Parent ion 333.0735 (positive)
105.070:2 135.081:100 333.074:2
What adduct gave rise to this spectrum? [M+H]+
What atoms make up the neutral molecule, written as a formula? C16H16N2O2S2
Give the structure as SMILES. COc1ccc(CCSc2nc3ccsc3c(=O)n2C)cc1
Instrument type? Bruker timsTOF Pro 2
Collision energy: 20 eV
Collision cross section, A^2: 166.4
